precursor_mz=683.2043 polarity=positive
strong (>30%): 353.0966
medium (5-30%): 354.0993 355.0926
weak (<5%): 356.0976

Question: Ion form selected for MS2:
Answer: [2M+Na]+
Question: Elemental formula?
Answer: C14H22N2O3S2
Question: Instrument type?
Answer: Bruker timsTOF Pro 2
Question: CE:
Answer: 20 eV
Question: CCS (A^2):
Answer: 259.3
